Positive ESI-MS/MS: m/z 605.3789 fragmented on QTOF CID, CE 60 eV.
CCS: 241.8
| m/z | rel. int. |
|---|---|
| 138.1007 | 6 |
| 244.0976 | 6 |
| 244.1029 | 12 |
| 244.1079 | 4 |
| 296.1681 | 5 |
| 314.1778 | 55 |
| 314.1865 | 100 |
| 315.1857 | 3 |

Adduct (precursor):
[2M+Na]+
Uncharged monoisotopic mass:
291.1947
Predicted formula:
C16H25N3O2
Fragment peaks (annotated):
244.1079 C13H14N3O2+
Please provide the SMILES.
CCC(C)(C)NC(=O)CNc1cccc(C)c1C(=O)NC
